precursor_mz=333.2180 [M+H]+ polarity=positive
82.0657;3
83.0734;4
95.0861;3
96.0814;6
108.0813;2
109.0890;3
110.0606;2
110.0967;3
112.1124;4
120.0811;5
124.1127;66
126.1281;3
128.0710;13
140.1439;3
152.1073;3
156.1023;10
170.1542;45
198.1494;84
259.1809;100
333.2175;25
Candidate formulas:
C19H28N2O3 (+2.2 ppm), C17H25FN6 (-5.3 ppm), C14H28F4N2O2 (+6.1 ppm), C14H26F2N6O (-8.7 ppm), C16H29F5O (-9.4 ppm); 19 CHNOPSFCl formulas within 10 ppm
Suggest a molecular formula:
C19H28N2O3
Functional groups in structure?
ester, amide, tertiary amine, benzene ring, pyrrolidine
Enter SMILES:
CCCC1(C(=O)OCC)CCCN1CC(=O)Nc1ccccc1C
MS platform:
Bruker timsTOF Pro 2
Which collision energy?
20/40/60 eV combined
CCS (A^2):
180.5
